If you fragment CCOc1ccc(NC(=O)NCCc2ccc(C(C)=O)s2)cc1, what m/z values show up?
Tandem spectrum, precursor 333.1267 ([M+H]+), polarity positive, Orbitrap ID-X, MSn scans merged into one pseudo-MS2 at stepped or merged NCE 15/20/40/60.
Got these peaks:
      peak        m/e    rel_int annotation
         1    43.0177         18     C2H3O+
         2    65.0384         60      C5H5+
         3    92.0493         13     C6H6N+
         4    93.0333         20     C6H5O+
         5   110.0598         46    C6H8NO+
         6   111.0261         16     C6H7S+
         7   111.0439          8
         8   138.0911        100   C8H12NO+
         9   153.0366         18    C8H9OS+
        10   181.0970          8 C9H13N2O2+
        11   291.1165         12 C15H19N2O2S+
        12   333.1241          6
